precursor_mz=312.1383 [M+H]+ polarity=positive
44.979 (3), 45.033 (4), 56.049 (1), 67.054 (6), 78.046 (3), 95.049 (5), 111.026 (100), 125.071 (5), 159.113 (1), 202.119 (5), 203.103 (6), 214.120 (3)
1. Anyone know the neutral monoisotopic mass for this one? 311.1304
2. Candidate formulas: C14H21N3O3S (+2.1 ppm), C17H17F4N (+4.2 ppm), C15H14FN7 (+5.0 ppm); 19 CHNOPSFCl formulas within 5 ppm
3. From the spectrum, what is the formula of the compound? C14H21N3O3S
4. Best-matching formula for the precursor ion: C14H22N3O3S+
5. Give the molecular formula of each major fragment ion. 202.119 C8H16N3O3+, 111.026 C6H7S+, 95.049 C6H7O+
6. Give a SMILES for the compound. COCC(=O)N1CCN(C(=O)NCc2ccc(C)s2)CC1
7. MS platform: Orbitrap ID-X
8. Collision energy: NCE 15/20/60 merged
